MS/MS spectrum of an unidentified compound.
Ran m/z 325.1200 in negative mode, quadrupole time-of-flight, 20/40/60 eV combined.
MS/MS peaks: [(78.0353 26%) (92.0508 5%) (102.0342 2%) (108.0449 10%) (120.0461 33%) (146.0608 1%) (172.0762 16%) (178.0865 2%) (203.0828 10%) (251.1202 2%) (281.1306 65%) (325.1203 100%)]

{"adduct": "[M-H]-", "fragments": "281.1306 C17H17N2O2-; 203.0828 C11H11N2O2-; 172.0762 C11H10NO-; 120.0461 C7H6NO-; 108.0449 C6H6NO-; 92.0508 C6H6N-; 78.0353 C5H4N-", "neutral_losses": "CO2 (carbon dioxide) to 281.1306", "formula": "C18H18N2O4", "groups": "carboxylic acid; amide; benzene ring; pyridine", "smiles": "O=C(O)c1cccc(C(=O)NC2CCCOC2c2ccncc2)c1"}
